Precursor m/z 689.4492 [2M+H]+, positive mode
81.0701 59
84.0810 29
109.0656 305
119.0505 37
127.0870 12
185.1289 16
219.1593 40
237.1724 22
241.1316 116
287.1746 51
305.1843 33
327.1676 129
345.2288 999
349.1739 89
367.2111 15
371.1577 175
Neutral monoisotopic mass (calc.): 344.2212
Assigned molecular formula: C19H28N4O2
Determine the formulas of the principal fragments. 345.2288 C19H29N4O2+; 119.0505 C8H7O+; 109.0656 C7H9O+; 81.0701 C6H9+
Which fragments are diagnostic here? 84.0810 = tetrahydropyridinium (piperidine type)
Compound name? rac-N-{1-[(1R,5R)-bicyclo[3.1.0]hexane-1-carbonyl]piperidin-4-yl}-2-(1-ethyl-1H-pyrazol-4-yl)acetamide
Can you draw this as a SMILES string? CCn1cc(CC(=O)NC2CCN(C(=O)C34CCCC3C4)CC2)cn1
MS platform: Bruker timsTOF Pro 2
CE: stepped 20/40/60 eV
Collision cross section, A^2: 260.0
